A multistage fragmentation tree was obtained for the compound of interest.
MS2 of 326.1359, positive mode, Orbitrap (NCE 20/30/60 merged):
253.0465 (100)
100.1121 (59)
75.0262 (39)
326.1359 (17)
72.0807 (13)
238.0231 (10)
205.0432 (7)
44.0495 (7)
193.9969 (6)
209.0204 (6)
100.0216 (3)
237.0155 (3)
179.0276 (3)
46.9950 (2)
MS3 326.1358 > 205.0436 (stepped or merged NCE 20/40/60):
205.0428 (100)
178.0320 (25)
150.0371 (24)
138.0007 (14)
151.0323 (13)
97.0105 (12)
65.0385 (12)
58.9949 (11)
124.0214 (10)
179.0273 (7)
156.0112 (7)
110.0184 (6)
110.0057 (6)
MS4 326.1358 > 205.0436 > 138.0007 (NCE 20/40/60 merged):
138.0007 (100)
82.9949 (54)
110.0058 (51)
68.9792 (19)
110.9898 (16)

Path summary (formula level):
C15H24N3OS2+ -(C5H15NS)-> C10H9N2OS+
Adduct: [M+H]+
Formula: C15H23N3OS2
Smiles: CCN(CC)CCOc1nc(SC)nc2sc(C)c(C)c12
